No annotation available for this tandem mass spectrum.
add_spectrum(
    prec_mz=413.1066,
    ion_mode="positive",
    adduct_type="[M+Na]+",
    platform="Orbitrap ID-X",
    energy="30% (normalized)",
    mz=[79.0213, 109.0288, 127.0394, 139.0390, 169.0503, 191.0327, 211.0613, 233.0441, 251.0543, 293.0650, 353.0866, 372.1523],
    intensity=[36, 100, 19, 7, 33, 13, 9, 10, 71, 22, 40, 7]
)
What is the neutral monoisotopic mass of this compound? 390.1162
Precursor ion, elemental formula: C16H22NaO11+
Note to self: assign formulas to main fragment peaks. 353.0866 C16H17O9+; 169.0503 C8H9O4+; 109.0288 C6H5O2+
Peak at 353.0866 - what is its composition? C16H17O9+
Which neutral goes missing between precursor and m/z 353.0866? H5NaO2
Identify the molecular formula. C16H22O11
How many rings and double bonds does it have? 6
Based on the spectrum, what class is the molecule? Organic acids and derivatives / Carboxylic acids and derivatives
Anyone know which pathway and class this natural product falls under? Carbohydrates; Saccharides
Which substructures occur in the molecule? ester
Proposed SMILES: CC(=O)OCC1OC(OC(C)=O)C(OC(C)=O)C(OC(C)=O)C1OC(C)=O
Compound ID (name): beta-D-Glucose pentaacetate
